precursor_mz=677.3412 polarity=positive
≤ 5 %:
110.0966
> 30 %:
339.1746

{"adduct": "[2M+H]+", "formula": "C17H26N2O3S", "rdbe": "6", "smiles": "c1(OC)c(C)cc(C)cc1S(=O)(=O)N1CCC2(CCNC2)CC1", "instrument": "Bruker timsTOF Pro 2", "collision_energy": "stepped 20/40/60 eV", "ccs": "267.1"}
